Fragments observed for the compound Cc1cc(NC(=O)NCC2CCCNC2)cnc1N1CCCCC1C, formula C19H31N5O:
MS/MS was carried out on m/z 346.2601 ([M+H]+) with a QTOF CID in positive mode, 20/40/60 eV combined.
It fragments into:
strong (>30%): 232.1454
medium (5-30%): 115.1236 150.0668 162.0669 346.2611
weak (<5%): 98.0968 133.0401 141.1029
CCS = 197.6
